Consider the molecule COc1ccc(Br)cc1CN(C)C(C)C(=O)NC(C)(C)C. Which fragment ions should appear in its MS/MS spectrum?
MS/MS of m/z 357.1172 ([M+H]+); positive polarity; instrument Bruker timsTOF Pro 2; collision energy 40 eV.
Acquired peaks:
198.976  100, 168.965  61, 92.062  20, 120.057  11, 170.980  10
